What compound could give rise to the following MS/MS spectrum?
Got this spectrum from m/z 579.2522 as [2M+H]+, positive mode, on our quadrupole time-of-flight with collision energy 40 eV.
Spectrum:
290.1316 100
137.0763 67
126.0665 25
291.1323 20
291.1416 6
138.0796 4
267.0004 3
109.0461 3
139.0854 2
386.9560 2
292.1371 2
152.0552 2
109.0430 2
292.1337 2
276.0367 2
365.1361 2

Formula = C15H16FN3O2
Groups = amide, benzene ring, pyrimidine, aryl fluoride
Name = 2-(4-fluorophenyl)-2-methyl-N-(6-methyl-2-oxo-1,2-dihydropyrimidin-4-yl)propanamide
Smiles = c1(C)cc(NC(=O)C(C)(C)c2ccc(F)cc2)nc(=O)[nH]1
